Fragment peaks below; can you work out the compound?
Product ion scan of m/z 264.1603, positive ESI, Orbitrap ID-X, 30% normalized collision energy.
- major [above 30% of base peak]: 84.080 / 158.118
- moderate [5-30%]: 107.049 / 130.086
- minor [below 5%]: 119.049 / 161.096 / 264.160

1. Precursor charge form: [M+H]+
2. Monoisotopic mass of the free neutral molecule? 263.1521
3. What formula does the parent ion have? C15H22NO3+
4. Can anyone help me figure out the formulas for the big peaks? 161.096 C11H13O+; 158.118 C8H16NO2+; 130.086 C6H12NO2+; 107.049 C7H7O+; 84.080 C5H10N+
5. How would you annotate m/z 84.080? C5H10N+
6. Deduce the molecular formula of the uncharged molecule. C15H21NO3
7. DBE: 6
8. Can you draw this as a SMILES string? CCOC(=O)CN1Cc2ccccc2OC(C)(C)C1
